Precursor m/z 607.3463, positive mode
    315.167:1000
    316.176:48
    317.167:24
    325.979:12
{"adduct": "[2M+Na]+", "formula": "C16H24N2O3", "rdbe": "6", "instrument": "Bruker timsTOF Pro 2", "collision_energy": "40 eV", "ccs": "245.8"}
